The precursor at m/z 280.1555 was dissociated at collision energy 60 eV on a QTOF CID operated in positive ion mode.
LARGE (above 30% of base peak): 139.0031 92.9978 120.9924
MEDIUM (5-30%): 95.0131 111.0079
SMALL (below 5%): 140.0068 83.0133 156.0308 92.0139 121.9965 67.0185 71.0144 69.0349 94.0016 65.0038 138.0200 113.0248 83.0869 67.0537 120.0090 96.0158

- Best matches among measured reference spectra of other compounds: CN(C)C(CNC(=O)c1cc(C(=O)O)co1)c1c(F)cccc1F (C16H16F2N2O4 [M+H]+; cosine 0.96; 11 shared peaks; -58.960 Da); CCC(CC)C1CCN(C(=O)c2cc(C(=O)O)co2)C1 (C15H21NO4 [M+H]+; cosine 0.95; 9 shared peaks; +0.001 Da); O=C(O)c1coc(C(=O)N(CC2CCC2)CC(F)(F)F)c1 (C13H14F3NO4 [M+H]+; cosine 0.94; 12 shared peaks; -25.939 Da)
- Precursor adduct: [M+H]+
- Which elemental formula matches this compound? C15H21NO4
- Peak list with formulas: 139.0031 C6H3O4+; 120.9924 C6HO3+; 111.0079 C5H3O3+; 95.0131 C5H3O2+; 92.9978 C5HO2+
- Rings/DBs: 6
- Suggested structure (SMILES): CC(C)N(C(=O)c1cc(C(=O)O)co1)C1CC(C)(C)C1
- Structure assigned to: 5-[(3,3-dimethylcyclobutyl)(propan-2-yl)carbamoyl]furan-3-carboxylic acid
